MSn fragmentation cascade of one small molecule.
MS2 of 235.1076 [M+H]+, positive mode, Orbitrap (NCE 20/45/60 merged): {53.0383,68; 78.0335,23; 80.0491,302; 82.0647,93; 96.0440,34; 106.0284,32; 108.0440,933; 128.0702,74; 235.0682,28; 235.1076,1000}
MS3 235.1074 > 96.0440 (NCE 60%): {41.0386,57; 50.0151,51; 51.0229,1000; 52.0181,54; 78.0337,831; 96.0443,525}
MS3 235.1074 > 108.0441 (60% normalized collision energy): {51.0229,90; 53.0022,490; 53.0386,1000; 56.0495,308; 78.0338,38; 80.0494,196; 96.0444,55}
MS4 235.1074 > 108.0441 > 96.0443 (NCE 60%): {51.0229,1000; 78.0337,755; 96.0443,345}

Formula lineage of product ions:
C12H15N2O3+ -(C7H9NO2)-> C5H6NO+
C12H15N2O3+ -(C6H9NO2)-> C6H6NO+ -(C)-> C5H6NO+
Q: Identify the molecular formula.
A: C12H14N2O3
Q: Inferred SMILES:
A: N1(C(=O)c2cccnc2)CCC(C(=O)O)CC1
